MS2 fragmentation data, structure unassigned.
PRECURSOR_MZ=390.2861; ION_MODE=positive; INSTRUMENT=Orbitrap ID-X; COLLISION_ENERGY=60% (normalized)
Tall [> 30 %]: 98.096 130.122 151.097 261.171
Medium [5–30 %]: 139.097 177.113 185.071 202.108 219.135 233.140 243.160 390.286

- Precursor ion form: [M+H]+
- Chemical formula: C21H35N5O2
- Deduced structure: CCNc1cc(N2CCC(CCC(=O)N3CCC(COC)CC3)CC2)ncn1
- What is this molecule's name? 3-{1-[6-(ETHYLAMINO)PYRIMIDIN-4-YL]PIPERIDIN-4-YL}-1-[4-(METHOXYMETHYL)PIPERIDIN-1-YL]PROPAN-1-ONE
